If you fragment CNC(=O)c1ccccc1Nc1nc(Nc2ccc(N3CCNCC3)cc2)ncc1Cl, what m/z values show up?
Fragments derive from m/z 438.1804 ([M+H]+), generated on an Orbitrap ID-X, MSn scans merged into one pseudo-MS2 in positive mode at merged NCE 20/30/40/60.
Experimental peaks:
```
(120.0803, 3)
(286.0853, 3)
(289.1085, 5)
(314.1037, 13)
(315.1116, 5)
(316.1194, 2)
(326.1038, 3)
(328.1193, 3)
(330.1348, 100)
(371.1613, 3)
(372.1694, 30)
(407.1385, 38)
(438.1808, 32)
```
